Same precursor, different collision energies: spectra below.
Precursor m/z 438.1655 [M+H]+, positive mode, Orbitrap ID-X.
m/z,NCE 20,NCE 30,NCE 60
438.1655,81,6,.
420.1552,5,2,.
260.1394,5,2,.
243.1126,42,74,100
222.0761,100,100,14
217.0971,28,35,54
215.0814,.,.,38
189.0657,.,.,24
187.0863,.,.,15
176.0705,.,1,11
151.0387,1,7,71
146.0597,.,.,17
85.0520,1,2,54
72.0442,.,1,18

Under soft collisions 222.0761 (C11H12NO4+) leads; under hard collisions 243.1126 (C14H15N2O2+) leads.
What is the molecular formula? C23H23N3O6
Proposed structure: CCOc1ccc(-c2ccc(=O)n(CCNC(=O)COc3ccc4c(c3)OCO4)n2)cc1
